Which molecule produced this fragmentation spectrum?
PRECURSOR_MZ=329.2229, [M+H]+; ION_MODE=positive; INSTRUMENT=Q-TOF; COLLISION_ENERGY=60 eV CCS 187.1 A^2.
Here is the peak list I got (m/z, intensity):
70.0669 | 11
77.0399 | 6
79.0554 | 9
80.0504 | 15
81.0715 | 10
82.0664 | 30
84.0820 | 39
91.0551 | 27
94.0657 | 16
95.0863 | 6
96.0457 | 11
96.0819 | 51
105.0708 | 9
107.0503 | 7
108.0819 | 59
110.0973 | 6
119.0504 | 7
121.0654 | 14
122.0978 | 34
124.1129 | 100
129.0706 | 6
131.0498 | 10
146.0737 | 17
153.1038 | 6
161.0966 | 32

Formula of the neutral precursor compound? C20H28N2O2
Top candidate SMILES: O=C(COc1cccc2c1CCCC2)NC1CCN(C2CC2)CC1
